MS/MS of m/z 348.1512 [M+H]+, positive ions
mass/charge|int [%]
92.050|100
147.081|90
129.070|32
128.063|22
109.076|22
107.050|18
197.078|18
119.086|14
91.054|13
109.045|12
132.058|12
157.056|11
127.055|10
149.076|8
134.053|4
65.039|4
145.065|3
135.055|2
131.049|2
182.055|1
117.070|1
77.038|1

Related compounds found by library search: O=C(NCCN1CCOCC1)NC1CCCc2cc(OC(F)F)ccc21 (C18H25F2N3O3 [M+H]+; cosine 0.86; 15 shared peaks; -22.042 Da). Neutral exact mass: 347.1445. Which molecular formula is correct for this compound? C18H19F2N3O2. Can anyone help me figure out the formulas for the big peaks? 129.070 C10H9+; 109.076 C6H9N2+; 92.050 C6H6N+. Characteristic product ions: 91.054 = benzyl/tropylium. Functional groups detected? urea, benzene ring, pyridine. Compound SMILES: O=C(NCc1ccccn1)NC1CCCc2cc(OC(F)F)ccc21. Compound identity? 3-[6-(difluoromethoxy)-1,2,3,4-tetrahydronaphthalen-1-yl]-1-[(pyridin-2-yl)methyl]urea. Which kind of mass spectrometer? Bruker timsTOF Pro 2. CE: 60 eV. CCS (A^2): 179.8.
